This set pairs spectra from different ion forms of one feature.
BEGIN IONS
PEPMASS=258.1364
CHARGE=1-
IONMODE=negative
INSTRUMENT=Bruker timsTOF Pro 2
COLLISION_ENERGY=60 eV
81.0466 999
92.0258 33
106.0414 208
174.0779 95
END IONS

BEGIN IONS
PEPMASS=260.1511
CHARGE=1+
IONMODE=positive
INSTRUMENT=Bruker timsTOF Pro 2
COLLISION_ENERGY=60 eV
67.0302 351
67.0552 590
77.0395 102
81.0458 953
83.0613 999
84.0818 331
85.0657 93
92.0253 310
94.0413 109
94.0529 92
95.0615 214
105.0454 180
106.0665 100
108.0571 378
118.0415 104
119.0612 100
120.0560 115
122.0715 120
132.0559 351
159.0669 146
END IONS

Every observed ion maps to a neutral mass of 259.1437 from 258.1364 as [M-H]-, 259.1438 from 260.1511 as [M+H]+.
1. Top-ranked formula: C13H17N5O
2. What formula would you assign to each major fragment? from the [M+H]+ precursor, 108.0571 C5H6N3+; 83.0613 C4H7N2+; 81.0458 C4H5N2+; 67.0552 C5H7+; 67.0302 C3H3N2+
3. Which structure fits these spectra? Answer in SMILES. Cc1nccn1-c1cncc(NC2CCCC2O)n1
